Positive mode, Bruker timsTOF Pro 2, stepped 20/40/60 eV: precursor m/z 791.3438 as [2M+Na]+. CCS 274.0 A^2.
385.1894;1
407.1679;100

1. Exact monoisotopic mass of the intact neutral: 384.1773
2. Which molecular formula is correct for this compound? C18H23F3N4O2
